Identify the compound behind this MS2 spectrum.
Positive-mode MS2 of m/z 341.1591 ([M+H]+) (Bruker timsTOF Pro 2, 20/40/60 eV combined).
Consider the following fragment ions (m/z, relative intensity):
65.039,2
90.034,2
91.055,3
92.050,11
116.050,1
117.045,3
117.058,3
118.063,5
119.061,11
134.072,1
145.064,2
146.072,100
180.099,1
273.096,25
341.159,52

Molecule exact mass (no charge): 340.1511. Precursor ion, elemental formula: C16H20F3N4O+. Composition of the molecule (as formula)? C16H19F3N4O. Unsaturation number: 8. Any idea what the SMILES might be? Cc1cnc2c(cnn2CC(=O)N(CC(F)(F)F)C2CCCC2)c1.
